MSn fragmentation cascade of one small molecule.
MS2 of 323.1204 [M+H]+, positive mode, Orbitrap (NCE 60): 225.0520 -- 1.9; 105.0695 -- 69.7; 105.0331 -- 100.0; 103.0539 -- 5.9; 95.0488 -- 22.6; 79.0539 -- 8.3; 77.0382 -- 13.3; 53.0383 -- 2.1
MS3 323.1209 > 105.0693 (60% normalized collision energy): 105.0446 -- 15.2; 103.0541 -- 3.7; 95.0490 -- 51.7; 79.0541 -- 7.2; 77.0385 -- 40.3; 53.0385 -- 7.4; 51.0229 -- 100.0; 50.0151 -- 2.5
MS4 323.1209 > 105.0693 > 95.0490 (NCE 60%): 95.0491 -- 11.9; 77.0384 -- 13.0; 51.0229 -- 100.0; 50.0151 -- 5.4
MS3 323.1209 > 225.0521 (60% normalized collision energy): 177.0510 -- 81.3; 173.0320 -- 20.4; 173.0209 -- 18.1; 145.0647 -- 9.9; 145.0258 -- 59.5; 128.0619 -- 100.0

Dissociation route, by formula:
C19H19N2OS+ -(C11H10N2OS)-> C8H9+
Write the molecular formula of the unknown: C19H18N2OS
Molecular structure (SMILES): Cc1csc(=NC(=O)c2ccccc2)n1CCc1ccccc1
